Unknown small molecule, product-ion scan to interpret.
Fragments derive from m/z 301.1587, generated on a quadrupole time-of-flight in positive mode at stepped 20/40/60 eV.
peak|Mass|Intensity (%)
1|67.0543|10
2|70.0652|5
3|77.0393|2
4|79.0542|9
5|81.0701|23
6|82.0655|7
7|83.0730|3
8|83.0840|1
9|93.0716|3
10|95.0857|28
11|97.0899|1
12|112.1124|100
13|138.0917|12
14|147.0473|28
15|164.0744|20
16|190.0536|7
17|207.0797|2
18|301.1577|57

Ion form [M+H]+; neutral M computed as 301.1587 - 1.0073 = 300.1514.
Within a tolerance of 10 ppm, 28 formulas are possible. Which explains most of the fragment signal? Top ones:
C12H18F2N6O +1.4 ppm, 87%
C14H24N2O3S +2.2 ppm, 97%
C8H25N6O2PS +5.6 ppm, 87%
C14H21FN2O4 +9.6 ppm, 84%
We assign C14H24N2O3S, which fits the MS/MS peaks best (+2.2 ppm; RDBE = 4).
Assigned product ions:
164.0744 C6H14NO2S+, loss of C8H11NO
147.0473 C6H11O2S+, loss of C8H14N2O
138.0917 C8H12NO+, loss of C6H13NO2S
112.1124 C7H14N+, loss of C7H11NO3S
95.0857 C7H11+, loss of C7H14N2O3S
82.0655 C5H8N+, loss of C9H17NO3S
81.0701 C6H9+, loss of C8H16N2O3S
79.0542 C6H7+, loss of C8H18N2O3S
67.0543 C5H7+, loss of C9H18N2O3S
Candidate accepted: C1CS(=O)(=O)CCC1CNC(=O)NCC1(C2CC2)CC1, C14H24N2O3S.
